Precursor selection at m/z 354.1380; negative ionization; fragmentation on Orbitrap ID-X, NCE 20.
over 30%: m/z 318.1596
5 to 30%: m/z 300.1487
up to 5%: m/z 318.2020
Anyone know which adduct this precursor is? [M+Cl]-. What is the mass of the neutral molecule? 319.1685. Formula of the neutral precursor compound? C20H21N3O. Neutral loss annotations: ClH (hydrogen chloride) to 318.1596. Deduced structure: c1cccc(C2Nc3ccccc3NC3=C2C(=O)CC(C)(C)C3)n1.
